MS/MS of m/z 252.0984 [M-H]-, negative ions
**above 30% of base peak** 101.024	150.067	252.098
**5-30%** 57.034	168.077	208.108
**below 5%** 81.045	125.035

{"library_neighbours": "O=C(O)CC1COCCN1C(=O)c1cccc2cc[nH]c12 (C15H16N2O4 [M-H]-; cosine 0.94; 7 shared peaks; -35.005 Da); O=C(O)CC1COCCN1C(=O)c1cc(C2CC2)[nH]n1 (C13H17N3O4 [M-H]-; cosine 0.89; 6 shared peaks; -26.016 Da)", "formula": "C11H15N3O4", "precursor_ion": "C11H14N3O4-", "smiles": "Cc1cn[nH]c1C(=O)N1CCOCC1CC(=O)O", "instrument": "Orbitrap ID-X", "collision_energy": "NCE 20"}
